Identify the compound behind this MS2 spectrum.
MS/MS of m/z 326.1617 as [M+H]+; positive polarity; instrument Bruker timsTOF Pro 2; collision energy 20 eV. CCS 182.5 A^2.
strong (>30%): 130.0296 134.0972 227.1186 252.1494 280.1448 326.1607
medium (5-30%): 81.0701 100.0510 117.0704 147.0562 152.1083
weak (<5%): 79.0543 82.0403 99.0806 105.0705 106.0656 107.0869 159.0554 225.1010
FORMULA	C17H19N5O2
SMILES	N#Cc1cccc(C(=O)NC2CCCCC2n2cc(CO)nn2)c1
NAME	3-cyano-N-[(1S,2R)-2-[4-(hydroxymethyl)-1H-1,2,3-triazol-1-yl]cyclohexyl]benzamide
